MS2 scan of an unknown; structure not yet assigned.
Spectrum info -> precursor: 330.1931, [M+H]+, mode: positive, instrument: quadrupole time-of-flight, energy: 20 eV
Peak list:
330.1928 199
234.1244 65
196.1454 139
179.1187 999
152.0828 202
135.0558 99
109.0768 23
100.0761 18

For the [M+H]+ case the neutral comes to 330.1931 - 1.0073 = 329.1858 Da.
Q: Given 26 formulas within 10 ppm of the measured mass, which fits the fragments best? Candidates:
C14H24FN5O3 -1.5 ppm, 100%
C17H23N5O2 +2.0 ppm, 100%
C12H24ClN9 +4.6 ppm, 100%
C10H28FN7S2 +8.1 ppm, 98%
Fragment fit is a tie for C17H23N5O2 and C12H24ClN9. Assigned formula C17H23N5O2 (+2.0 ppm, RDBE 9).
Interpretation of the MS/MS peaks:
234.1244 C12H16N3O2+, loss of C5H8N2
196.1454 C10H18N3O+, loss of C7H6N2O
179.1187 C10H15N2O+, loss of C7H9N3O
152.0828 C7H10N3O+, loss of C10H14N2O
135.0558 C7H7N2O+, loss of C10H17N3O
Observed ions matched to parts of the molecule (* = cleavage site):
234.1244 *C1OCCCC1NC(=O)Nc1ccc(C)nc1
196.1454 *NC1CCCOC1c1cnn(CC)c1
179.1187 *C1CCCOC1c1cnn(CC)c1
152.0828 *NC(=O)Nc1ccc(C)nc1
Note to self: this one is C1CCC(NC(=O)Nc2ccc(C)nc2)C(c2cnn(CC)c2)O1, C17H23N5O2.
Stereoisomers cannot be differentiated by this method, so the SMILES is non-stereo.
